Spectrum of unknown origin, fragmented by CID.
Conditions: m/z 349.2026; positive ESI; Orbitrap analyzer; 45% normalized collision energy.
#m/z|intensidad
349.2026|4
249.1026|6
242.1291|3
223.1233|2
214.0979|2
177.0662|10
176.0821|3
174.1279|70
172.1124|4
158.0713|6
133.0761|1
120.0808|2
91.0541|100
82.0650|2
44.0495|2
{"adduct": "[M+H]+", "formula": "C21H24N4O", "smiles": "Cc1ccn2cc(C(=O)NC3CCN(Cc4ccccc4)CC3)nc2c1"}
